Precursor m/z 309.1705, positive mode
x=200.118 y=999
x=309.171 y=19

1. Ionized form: [M+H]+
2. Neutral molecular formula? C18H20N4O
3. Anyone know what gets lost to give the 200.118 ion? C6H7NO
4. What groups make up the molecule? nitrile; pyridine; piperidine
5. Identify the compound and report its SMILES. Cc1cnccc1OCC1CCN(c2cccnc2C#N)CC1
6. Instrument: Orbitrap ID-X
7. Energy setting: 15% (normalized)
